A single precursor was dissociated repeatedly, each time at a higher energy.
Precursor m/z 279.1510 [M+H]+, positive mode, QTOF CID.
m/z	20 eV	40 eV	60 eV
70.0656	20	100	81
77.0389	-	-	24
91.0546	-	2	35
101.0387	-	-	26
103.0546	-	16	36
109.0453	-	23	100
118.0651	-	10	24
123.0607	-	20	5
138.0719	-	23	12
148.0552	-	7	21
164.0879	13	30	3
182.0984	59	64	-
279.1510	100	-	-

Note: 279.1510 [C15H20FN2O2+] is the top peak at low CE, replaced by 109.0453 [C7H6F+] once the energy is high.
What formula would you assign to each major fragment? 182.0984 C10H13FNO+; 164.0879 C10H11FN+; 148.0552 C9H7FN+; 138.0719 C8H9FN+; 123.0607 C8H8F+; 118.0651 C8H8N+; 109.0453 C7H6F+; 103.0546 C8H7+. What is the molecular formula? C15H19FN2O2. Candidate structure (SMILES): O=C(CNC1CC1)N1CCOC(c2ccccc2F)C1.
